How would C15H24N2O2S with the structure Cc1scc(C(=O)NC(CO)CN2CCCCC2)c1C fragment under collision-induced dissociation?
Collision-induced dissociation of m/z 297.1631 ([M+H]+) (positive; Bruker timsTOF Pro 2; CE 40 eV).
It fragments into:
(139.0220,100) = C7H7OS+; (212.0746,79) = C10H14NO2S+; (138.0381,38) = C7H8NS+; (98.0971,6) = C6H12N+; (111.0272,6) = C6H7S+; (164.0541,5) = C9H10NS+;
(166.0697,4) = C9H12NS+; (124.1131,2) = C8H14N+
